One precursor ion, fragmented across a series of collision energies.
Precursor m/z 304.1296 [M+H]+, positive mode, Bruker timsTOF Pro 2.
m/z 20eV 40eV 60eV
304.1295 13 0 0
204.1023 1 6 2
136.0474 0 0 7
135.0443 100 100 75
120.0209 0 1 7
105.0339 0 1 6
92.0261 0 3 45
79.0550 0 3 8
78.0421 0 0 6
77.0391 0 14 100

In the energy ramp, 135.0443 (C8H7O2+) starts as the base peak and 77.0391 (C6H5+) ends as it.
What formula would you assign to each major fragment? 135.0443 C8H7O2+; 77.0391 C6H5+
Molecular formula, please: C15H17N3O4
Assigned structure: C1OCC(Oc2cn[nH]c2)C1NC(=O)c1ccccc1OC
Common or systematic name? 2-methoxy-N-[(3S,4S)-4-(1H-pyrazol-4-yloxy)oxolan-3-yl]benzamide
